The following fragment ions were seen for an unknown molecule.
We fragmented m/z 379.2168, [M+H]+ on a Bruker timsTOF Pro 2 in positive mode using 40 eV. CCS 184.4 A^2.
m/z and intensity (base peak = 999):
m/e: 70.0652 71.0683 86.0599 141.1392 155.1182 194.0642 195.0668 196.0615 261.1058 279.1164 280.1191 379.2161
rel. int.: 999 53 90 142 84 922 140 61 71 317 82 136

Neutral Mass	378.2089
Formula	C19H30N4O2S
Rdbe	7
Smiles	CN1CCN(CCCNC(=O)C2CCCN2C(=O)Cc2cccs2)CC1
